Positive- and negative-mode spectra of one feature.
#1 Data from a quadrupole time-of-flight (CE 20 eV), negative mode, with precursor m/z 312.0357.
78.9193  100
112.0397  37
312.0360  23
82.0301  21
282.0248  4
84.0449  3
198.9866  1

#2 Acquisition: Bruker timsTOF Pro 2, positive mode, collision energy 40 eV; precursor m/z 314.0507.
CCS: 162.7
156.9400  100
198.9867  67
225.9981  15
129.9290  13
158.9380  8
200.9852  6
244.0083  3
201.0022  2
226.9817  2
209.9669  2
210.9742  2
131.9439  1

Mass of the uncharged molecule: 313.0430 from 312.0357 as [M-H]-, 313.0434 from 314.0507 as [M+H]+.
Composition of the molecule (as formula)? C12H16BrN3O2
Annotate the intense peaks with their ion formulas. from the [M+H]+ precursor, 225.9981 C8H9BrN3+; 198.9867 C7H8BrN2+; 156.9400 C4H2BrN2+
Proposed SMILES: C=CC(CO)NC(=O)c1nc(C(C)C)ncc1Br
Name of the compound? 5-bromo-N-[(2R)-1-hydroxybut-3-en-2-yl]-2-(propan-2-yl)pyrimidine-4-carboxamide
